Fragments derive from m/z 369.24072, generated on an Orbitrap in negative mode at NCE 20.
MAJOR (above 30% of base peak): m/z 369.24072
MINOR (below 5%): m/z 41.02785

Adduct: [M-H]-
Formula: C20H30N6O
Precursor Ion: C20H29N6O-
Name: 4-[4-(3-tert-butyl-1H-pyrazole-4-carbonyl)piperazin-1-yl]-6-methyl-2-(propan-2-yl)pyrimidine
Smiles: Cc1cc(N2CCN(C(=O)c3cn[nH]c3C(C)(C)C)CC2)nc(C(C)C)n1
